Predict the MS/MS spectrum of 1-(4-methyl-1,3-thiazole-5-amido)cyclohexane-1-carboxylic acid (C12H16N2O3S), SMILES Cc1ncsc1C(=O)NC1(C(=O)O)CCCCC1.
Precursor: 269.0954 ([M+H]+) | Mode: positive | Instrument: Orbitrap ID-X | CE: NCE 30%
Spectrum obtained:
98.096=0.17
100.021=0.11
126.000=0.42
143.027=0.05
223.090=1.00
269.095=0.20
